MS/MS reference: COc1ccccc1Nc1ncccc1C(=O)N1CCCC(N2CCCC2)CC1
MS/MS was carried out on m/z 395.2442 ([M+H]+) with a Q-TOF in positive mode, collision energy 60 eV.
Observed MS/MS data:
# Tall [>30%]
212.0588,184.0640
# Medium [5-30%]
227.0819
# Short [<5%]
155.0612,98.0969,156.0689,183.0557
